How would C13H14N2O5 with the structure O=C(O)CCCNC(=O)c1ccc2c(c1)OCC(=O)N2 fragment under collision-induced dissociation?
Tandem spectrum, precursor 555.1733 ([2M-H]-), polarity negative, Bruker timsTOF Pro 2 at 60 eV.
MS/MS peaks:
# m/z	intensidade
106.0288	270
120.0444	78
148.0401	999
191.0464	373
231.0775	36
233.0928	200
259.0730	198
277.0826	500
